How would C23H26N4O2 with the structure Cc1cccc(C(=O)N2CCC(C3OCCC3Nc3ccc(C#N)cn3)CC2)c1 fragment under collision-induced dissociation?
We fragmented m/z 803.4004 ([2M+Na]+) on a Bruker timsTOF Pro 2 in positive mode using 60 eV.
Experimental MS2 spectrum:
|ProductMz|Relative intensity|label|
|---|---|---|
|119.0505|4|C8H7O+|
|186.0554|9||
|271.1799|5|C17H23N2O+|
|413.1957|100|C23H26N4NaO2+|
